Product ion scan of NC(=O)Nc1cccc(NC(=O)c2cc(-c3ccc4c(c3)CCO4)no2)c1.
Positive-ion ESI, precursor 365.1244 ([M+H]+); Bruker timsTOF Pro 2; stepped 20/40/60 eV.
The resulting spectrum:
103.0547|144 C8H7+
145.0400|129 C8H5N2O+
146.0605|230 C9H8NO+
158.0604|939 C10H8NO+
186.0557|1000 C11H8NO2+
322.1192|128 C18H16N3O3+
348.0985|838 C19H14N3O4+
365.1254|150 C19H17N4O4+
